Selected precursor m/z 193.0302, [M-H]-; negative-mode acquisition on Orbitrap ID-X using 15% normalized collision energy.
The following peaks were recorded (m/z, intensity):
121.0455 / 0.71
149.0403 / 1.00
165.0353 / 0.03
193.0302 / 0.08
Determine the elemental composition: C10H7FO3. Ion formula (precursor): C10H6FO3-. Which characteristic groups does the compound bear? carboxylic acid, benzene ring, furan, aryl fluoride. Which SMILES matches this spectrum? c1(C)c(C(=O)O)oc2c(F)cccc12.
